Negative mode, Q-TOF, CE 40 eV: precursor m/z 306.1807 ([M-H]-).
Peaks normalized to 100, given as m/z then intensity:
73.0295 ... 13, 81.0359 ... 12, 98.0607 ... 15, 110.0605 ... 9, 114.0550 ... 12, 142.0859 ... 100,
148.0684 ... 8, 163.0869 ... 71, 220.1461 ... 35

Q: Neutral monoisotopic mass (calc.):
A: 307.1896
Q: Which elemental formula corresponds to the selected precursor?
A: C16H24N3O3-
Q: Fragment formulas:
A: 220.1461 C12H18N3O-; 163.0869 C9H11N2O-; 142.0859 C7H12NO2-; 98.0607 C5H8NO-; 73.0295 C3H5O2-
Q: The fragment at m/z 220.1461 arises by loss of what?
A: C4H6O2
Q: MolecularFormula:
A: C16H25N3O3
Q: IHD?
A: 6
Q: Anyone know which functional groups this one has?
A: carboxylic acid, amide, pyrazole
Q: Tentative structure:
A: Cc1nn(C)c(C)c1CCC(=O)N(CC(C)C(=O)O)C1CC1
